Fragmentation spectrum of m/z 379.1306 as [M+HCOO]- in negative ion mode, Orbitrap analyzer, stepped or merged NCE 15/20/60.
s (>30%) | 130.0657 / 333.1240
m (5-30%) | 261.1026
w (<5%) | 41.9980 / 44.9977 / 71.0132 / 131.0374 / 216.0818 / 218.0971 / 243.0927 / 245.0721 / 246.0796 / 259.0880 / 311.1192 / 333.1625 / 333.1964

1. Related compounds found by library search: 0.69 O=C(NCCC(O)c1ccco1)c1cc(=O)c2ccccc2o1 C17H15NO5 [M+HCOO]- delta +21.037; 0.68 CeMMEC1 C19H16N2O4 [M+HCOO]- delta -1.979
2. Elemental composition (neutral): C20H18N2O3
3. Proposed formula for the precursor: C21H19N2O5-
4. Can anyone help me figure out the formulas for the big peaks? 333.1240 C20H17N2O3-; 261.1026 C17H13N2O-; 130.0657 C9H8N-; 71.0132 C3H3O2-
5. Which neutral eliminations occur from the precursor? CH2O2 (formic acid from the adduct) to 333.1240
6. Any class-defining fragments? 41.9980 = cyanate
7. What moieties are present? carboxylic acid; lactam; benzene ring; indole
8. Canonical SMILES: Cc1[nH]c2ccccc2c1C1c2ccccc2C(=O)N1CCC(=O)O
9. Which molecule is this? 3-[1-(2-methyl-1H-indol-3-yl)-3-oxo-1,3-dihydro-2H-isoindol-2-yl]propanoic acid
